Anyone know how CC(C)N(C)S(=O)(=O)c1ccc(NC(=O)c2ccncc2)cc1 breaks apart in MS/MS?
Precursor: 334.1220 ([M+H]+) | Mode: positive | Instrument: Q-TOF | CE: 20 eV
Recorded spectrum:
30-100%: 261.033 [C12H9N2O3S+] / 292.075 [C13H14N3O3S+]
5-30%: 197.071 [C12H9N2O+] / 334.123 [C16H20N3O3S+]
0-5%: 213.066
